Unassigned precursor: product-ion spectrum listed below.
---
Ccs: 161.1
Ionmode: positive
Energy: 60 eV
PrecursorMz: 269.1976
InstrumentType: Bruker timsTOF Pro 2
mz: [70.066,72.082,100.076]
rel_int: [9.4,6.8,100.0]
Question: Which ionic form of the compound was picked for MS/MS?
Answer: [M+H]+
Question: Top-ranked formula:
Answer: C13H24N4O2
Question: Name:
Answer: 4-[(4-ethyl-5-methyl-4H-1,2,4-triazol-3-yl)methyl]-3-(2-methoxyethyl)morpholine
Question: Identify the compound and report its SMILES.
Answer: CCn1c(C)nnc1CN1CCOCC1CCOC
